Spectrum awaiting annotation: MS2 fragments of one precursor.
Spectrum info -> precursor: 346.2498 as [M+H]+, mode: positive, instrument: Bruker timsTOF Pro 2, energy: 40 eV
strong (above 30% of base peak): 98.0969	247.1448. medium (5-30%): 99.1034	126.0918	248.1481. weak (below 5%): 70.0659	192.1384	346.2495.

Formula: C20H31N3O2
Smiles: CC1CCCCN1C(=O)NCc1ccc(OC2CCN(C)CC2)cc1
Name: 2-methyl-N-({4-[(1-methylpiperidin-4-yl)oxy]phenyl}methyl)piperidine-1-carboxamide
